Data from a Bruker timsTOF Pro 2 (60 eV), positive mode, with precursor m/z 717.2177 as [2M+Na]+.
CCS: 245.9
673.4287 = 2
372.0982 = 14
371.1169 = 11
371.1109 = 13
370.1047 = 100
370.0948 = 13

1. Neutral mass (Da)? 347.1149
2. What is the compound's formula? C16H18ClN5O2
